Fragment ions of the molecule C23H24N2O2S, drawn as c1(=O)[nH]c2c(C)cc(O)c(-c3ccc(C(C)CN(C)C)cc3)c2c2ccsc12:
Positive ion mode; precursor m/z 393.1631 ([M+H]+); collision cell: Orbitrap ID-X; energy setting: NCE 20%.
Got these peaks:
58.0650[83] C3H8N+
306.0579[23] C18H12NO2S+
320.0736[68] C19H14NO2S+
348.1046[608] C21H18NO2S+
393.1623[999] C23H25N2O2S+
